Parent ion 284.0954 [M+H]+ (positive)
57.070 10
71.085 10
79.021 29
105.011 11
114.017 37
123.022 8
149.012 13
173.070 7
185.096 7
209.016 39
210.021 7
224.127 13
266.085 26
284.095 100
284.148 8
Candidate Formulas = C13H17NO4S (+1.0 ppm), C13H15ClFN3O (-2.3 ppm), C10H18FNO5S (-3.0 ppm), C15H19Cl2N (-4.7 ppm); 15 CHNOPSFCl formulas within 5 ppm
Formula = C13H17NO4S
Diagnostic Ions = 57.070 = butyl cation
Rdbe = 6
Smiles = O=C(O)c1cccc(CCNS(=O)(=O)CC2CC2)c1
Instrument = Orbitrap ID-X
Collision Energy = 20% (normalized)
